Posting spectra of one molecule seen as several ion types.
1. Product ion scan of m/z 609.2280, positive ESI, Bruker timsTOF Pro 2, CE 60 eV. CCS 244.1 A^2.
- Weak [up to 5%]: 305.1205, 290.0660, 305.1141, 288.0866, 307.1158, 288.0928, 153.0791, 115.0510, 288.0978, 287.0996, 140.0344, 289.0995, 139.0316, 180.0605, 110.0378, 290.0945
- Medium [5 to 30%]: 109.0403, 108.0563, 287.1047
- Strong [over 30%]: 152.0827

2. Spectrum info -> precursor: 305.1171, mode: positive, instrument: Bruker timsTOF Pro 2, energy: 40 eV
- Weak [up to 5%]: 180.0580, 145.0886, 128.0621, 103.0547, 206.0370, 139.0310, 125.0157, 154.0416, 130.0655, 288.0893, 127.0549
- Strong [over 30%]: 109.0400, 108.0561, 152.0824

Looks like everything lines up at 304.1104 from 609.2280 as [2M+H]+, 304.1098 from 305.1171 as [M+H]+ neutral.
Composition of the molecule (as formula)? C15H17ClN4O. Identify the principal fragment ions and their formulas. from the [2M+H]+ precursor, 152.0827 C7H10N3O+, 109.0403 C5H5N2O+, 108.0563 C5H6N3+. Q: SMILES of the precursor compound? Cc1cc(C(=O)N2CCNC(c3cccc(Cl)c3)C2)[nH]n1. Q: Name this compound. 3-(3-chlorophenyl)-1-(3-methyl-1H-pyrazole-5-carbonyl)piperazine.
